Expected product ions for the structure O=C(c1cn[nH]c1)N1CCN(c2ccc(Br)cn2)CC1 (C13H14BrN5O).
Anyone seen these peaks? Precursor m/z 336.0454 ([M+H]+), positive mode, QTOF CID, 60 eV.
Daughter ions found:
strong (>30%): 198.987 [C7H8BrN2+] 155.945 [C5H3BrN+] 95.024 [C4H3N2O+]
medium (5-30%): 171.976 119.061 [C7H7N2+]
weak (<5%): 225.002 [C9H10BrN2+] 196.971 [C7H6BrN2+] 172.970 [C5H6BrN2+] 120.068 [C7H8N2+]
CCS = 164.9
